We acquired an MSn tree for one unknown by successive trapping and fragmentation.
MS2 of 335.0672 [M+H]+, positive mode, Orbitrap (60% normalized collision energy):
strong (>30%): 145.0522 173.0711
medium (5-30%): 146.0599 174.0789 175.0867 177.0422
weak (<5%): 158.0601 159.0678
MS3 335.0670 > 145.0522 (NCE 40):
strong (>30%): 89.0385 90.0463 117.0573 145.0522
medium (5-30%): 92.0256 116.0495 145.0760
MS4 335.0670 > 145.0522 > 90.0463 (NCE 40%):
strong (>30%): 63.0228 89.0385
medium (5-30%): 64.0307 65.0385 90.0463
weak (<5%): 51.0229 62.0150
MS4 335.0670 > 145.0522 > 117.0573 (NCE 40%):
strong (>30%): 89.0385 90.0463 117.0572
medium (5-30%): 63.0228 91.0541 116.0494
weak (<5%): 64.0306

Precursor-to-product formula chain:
C13H14F3N2O3S+ -(C4H7F3NO2S)-> C9H7NO+ -(C2HNO)-> C7H6+
C13H14F3N2O3S+ -(C4H7F3NO2S)-> C9H7NO+ -(CO)-> C8H7N+
Deduce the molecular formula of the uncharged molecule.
C13H13F3N2O3S
Suggested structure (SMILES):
O=S(=O)(CCC(F)(F)F)NCc1cncc(-c2ccco2)c1
